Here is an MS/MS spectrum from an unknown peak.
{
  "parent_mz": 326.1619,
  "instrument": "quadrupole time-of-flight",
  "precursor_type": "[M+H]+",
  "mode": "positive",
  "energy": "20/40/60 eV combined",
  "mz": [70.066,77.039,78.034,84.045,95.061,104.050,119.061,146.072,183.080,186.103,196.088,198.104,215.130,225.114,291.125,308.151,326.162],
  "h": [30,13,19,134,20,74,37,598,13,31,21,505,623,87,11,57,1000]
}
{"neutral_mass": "325.1539", "formula": "C17H19N5O2", "rdbe": "11", "groups": "amide; lactam; benzene ring; pyrrolidine", "smiles": "C1(=O)CCC(C(=O)N2CCCC2c2nc(-c3ccccc3)n[nH]2)N1", "name": "5-[2-(3-phenyl-1H-1,2,4-triazol-5-yl)pyrrolidine-1-carbonyl]pyrrolidin-2-one"}
